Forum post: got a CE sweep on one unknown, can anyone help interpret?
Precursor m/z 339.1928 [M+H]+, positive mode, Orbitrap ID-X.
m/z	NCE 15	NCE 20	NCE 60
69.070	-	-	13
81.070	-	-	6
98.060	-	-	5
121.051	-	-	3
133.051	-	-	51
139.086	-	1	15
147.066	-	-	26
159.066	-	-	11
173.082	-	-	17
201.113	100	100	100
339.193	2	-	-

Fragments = 201.113 C11H13N4+; 173.082 C9H9N4+; 159.066 C8H7N4+; 147.066 C7H7N4+; 139.086 C7H11N2O+; 133.051 C6H5N4+; 69.070 C5H9+
Formula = C18H22N6O
Name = 2-(4-{[(2,5,6-trimethylpyrimidin-4-yl)oxy]methyl}piperidin-1-yl)pyrimidine-4-carbonitrile
Smiles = Cc1nc(C)c(C)c(OCC2CCN(c3nccc(C#N)n3)CC2)n1
